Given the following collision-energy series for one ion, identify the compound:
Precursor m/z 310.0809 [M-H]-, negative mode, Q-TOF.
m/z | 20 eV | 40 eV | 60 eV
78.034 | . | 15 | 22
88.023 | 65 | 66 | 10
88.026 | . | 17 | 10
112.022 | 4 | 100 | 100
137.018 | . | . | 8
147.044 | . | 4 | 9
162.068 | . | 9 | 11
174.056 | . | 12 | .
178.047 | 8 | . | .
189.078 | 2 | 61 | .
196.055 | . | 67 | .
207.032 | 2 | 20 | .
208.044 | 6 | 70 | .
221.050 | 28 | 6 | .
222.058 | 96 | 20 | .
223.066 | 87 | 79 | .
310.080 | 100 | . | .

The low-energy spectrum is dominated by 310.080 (C12H16N5OS2-), the high-energy spectrum by 112.022 (C5H6NS-).
- Which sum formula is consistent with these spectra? C12H17N5OS2
- Structure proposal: CCc1cnc(CN(C)C(=O)Nc2nnc(CC)s2)s1
- Which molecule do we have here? 1-(5-ethyl-1,3,4-thiadiazol-2-yl)-3-[(5-ethyl-1,3-thiazol-2-yl)methyl]-3-methylurea
